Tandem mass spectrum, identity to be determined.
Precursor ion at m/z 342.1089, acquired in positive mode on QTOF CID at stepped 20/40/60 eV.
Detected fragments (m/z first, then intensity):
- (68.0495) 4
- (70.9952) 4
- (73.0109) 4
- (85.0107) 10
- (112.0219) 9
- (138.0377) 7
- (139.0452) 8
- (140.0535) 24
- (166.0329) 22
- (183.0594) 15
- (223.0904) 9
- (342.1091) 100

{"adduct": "[M+H]+", "neutral_mass": "341.1010", "formula": "C15H17F2N3O2S", "rdbe": "8", "groups": "amide; thiazole", "smiles": "Cc1nc(C2CC2)sc1C(=O)NC(C)(C)c1cc(C(F)F)on1", "name": "2-cyclopropyl-N-{2-[5-(difluoromethyl)-1,2-oxazol-3-yl]propan-2-yl}-4-methyl-1,3-thiazole-5-carboxamide"}
